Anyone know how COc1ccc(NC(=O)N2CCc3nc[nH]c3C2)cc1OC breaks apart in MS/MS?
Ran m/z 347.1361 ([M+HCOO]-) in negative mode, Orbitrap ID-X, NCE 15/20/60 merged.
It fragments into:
S (over 30%): m/z 301.1306; 122.0718 [C6H8N3-]
M (5 to 30%): m/z 93.0452 [C5H5N2-]; 107.0482 [C5H5N3-]; 44.9976; 80.0374 [C4H4N2-]
W (up to 5%): m/z 41.9980 [CNO-]
